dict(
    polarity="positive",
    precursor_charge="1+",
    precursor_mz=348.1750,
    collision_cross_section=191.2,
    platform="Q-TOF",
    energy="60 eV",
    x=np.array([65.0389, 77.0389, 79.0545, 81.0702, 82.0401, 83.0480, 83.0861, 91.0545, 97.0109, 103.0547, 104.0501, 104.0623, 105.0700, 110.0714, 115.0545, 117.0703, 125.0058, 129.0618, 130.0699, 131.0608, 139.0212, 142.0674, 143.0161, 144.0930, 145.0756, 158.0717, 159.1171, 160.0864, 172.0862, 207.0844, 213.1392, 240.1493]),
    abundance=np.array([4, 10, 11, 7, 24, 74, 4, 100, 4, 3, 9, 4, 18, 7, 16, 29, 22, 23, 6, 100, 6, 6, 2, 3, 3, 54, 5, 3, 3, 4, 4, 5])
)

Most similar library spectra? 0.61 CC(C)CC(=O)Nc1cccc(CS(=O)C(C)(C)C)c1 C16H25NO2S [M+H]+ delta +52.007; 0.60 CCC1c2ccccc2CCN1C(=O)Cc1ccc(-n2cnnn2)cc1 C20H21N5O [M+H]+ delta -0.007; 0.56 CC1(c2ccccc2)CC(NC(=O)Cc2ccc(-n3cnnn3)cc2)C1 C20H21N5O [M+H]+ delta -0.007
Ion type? [M+H]+
Give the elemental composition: C18H25N3O2S
Elemental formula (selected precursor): C18H26N3O2S+
Q: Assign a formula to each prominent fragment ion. 125.0058 C6H5OS+; 117.0703 C9H9+; 115.0545 C9H7+; 105.0700 C8H9+; 91.0545 C7H7+; 82.0401 C3H4N3+; 79.0545 C6H7+; 77.0389 C6H5+
Proposed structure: CC(C)n1nccc1NS(=O)(=O)c1ccc(C2CCCCC2)cc1
